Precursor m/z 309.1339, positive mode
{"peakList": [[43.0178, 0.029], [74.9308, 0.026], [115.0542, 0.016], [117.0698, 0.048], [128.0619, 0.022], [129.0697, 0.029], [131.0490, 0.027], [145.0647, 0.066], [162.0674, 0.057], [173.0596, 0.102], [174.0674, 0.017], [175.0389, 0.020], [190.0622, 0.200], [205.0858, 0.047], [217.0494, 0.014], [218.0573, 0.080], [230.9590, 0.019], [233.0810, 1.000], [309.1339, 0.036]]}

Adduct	[M+H]+
Neutral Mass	308.1260
Formula	C16H20O6
Groups	phenol; methoxy; benzene ring
Smiles	COCCOCCc1c(C)c2cc(OC)c(O)cc2oc1=O
Instrument	Orbitrap ID-X
Collision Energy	NCE 15/20/60 merged
